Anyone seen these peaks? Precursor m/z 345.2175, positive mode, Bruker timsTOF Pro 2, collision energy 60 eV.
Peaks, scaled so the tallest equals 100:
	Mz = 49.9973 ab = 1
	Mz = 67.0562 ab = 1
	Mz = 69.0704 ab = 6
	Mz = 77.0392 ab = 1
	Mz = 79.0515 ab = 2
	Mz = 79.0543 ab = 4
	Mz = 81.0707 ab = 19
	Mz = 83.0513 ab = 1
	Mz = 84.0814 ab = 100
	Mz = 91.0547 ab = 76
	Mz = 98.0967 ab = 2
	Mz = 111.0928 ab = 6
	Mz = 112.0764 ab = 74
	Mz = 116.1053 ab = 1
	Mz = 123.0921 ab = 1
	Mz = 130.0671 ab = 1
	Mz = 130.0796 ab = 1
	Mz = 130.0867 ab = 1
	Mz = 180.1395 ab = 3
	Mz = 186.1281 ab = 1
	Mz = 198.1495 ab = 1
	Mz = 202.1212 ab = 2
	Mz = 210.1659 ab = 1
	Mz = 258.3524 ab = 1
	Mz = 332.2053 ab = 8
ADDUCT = [M+H]+
NEUTRAL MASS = 344.2100
PRECURSOR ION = C20H29N2O3+
FRAGMENTS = 112.0764 C6H10NO+; 111.0928 C6H11N2+; 91.0547 C7H7+; 84.0814 C5H10N+; 81.0707 C6H9+; 79.0543 C6H7+; 69.0704 C5H9+
FORMULA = C20H28N2O3
SMILES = O=C(NCC1CCCC1O)C1CCCN(C(=O)Cc2ccccc2)C1
